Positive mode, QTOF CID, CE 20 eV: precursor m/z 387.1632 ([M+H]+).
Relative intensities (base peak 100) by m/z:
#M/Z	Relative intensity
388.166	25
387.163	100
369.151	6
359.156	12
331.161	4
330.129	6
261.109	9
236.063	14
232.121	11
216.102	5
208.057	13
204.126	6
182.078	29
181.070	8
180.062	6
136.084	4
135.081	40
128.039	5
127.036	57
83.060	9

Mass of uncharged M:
386.1554
Give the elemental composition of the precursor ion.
C20H21F2N4O2+
Annotate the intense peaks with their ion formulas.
236.063 C11H8F2N3O+; 135.081 C9H11O+; 127.036 C7H5F2+
Assignment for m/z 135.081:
C9H11O+
Name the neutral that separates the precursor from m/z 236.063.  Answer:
C9H13NO
Which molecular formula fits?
C20H20F2N4O2
double_bond_equivalents:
12
What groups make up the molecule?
amide; methoxy; benzene ring; aryl fluoride
Give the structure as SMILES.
COc1cccc(CCNC(=O)c2nnn(Cc3ccc(F)cc3F)c2C)c1
Can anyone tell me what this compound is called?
1-[(2,4-difluorophenyl)methyl]-N-[2-(3-methoxyphenyl)ethyl]-5-methyl-1H-1,2,3-triazole-4-carboxamide
